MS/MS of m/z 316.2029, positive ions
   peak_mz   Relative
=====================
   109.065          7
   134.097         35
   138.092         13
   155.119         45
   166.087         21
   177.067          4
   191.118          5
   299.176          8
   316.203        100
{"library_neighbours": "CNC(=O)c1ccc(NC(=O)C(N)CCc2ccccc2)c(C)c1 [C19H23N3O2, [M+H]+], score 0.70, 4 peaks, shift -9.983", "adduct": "[M+H]+", "formula": "C18H25N3O2", "fragments": "166.087 C9H12NO2+, 155.119 C8H15N2O+, 134.097 C9H12N+", "smiles": "CC1Cc2ccccc2N1C(=O)CNC1CCCCC1C(N)=O", "name": "2-{[2-(2-methyl-2,3-dihydro-1H-indol-1-yl)-2-oxoethyl]amino}cyclohexane-1-carboxamide", "instrument": "Bruker timsTOF Pro 2", "collision_energy": "20 eV", "ccs": "181.2"}
